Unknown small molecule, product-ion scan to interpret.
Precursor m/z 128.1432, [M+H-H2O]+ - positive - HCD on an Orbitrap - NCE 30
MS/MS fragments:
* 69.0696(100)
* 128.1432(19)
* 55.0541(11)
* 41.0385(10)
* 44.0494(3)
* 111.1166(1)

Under [M+H-H2O]+, neutral M equals 128.1432 + 17.0033 = 145.1465 Da.
The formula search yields C8H19NO as the only fit within 5 ppm (error -1.2 ppm; RDBE 0).
Identify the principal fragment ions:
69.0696 C5H9+, loss of C3H9N
55.0541 C4H7+, loss of C4H11N
44.0494 C2H6N+, loss of C6H12
41.0385 C3H5+, loss of C5H13N
Final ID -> CC(N)CCCC(C)(C)O | C8H19NO
